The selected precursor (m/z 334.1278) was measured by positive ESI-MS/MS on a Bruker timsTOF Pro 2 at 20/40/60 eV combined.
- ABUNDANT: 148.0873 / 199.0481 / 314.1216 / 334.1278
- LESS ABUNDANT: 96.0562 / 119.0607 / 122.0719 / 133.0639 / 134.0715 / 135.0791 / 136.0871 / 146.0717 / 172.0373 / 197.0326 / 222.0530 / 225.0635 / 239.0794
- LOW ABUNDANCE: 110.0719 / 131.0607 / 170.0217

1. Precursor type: [M+H]+
2. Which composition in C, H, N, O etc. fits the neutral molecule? C16H14F3N5
3. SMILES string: N#Cc1cc(C(F)(F)F)ccc1N1CCCC1c1ccc(N)nn1
4. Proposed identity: 2-[2-(6-aminopyridazin-3-yl)pyrrolidin-1-yl]-5-(trifluoromethyl)benzonitrile
